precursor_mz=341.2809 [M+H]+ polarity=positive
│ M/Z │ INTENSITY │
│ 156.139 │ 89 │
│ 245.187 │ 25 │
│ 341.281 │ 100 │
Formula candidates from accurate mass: C19H36N2O3 (+3.0 ppm), C17H33FN6 (-4.3 ppm), C19H36F4 (-5.0 ppm), C14H34F2N6O (-7.6 ppm); 6 CHNOPSFCl formulas within 10 ppm
Which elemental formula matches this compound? C19H36N2O3
Formula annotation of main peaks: 245.187 C12H25N2O3+; 156.139 C9H18NO+
Deduced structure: CCC1CN(C(CC)C(=O)NCCOC2CCCCCC2)CCO1
MS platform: Bruker timsTOF Pro 2
Energy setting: 20 eV
Collision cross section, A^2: 194.2
